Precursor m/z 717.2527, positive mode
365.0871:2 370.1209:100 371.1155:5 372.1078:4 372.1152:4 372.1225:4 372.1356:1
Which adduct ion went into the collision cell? [2M+Na]+
Suggest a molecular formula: C17H21N3O3S
MS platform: Bruker timsTOF Pro 2
Collision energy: 20 eV
CCS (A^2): 262.7
